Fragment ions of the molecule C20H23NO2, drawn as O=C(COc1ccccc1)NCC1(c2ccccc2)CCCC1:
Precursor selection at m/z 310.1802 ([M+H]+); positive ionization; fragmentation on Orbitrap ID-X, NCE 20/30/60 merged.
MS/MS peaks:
67.054	5
79.054	13
81.070	22
91.054	100
95.049	9
107.049	28
117.070	7
152.070	64
159.117	22
310.180	47
